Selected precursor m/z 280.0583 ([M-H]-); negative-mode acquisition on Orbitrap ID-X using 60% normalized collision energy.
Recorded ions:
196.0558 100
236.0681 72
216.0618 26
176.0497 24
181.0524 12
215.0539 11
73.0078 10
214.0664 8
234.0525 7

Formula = C14H10F3NO2
Smiles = O=C(O)c1ccc(Nc2ccc(C(F)(F)F)cc2)cc1
